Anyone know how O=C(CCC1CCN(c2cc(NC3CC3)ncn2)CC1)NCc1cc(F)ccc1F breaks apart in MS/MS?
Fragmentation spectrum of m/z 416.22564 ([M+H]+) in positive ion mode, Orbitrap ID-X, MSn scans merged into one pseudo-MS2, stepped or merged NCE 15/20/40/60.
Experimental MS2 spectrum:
(416.22490,100)  (127.03512,18)  (273.17096,15)  (163.09759,14)  (151.09758,5)  (255.16035,5)  (57.04460,5)  (189.11329,5)
